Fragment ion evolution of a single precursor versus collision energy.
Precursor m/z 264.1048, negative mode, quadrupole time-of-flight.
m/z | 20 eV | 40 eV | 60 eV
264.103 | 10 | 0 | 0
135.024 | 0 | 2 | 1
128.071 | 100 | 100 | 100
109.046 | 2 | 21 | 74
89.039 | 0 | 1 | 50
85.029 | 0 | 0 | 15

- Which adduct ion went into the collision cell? [M-H]-
- Suggest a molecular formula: C14H16FNO3
- Best-matching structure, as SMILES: CC1(C(=O)O)CCN(C(=O)Cc2cccc(F)c2)C1
